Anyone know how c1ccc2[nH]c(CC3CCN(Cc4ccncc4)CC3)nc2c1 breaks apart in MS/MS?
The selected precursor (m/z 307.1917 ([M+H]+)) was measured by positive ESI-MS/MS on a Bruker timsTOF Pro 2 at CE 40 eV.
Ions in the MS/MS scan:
199.123 999
173.108 666
96.082 640
132.068 288
80.050 193
145.076 190
175.123 157
171.092 148
92.050 131
108.069 116
81.058 93
185.109 59
Collision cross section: 174.4
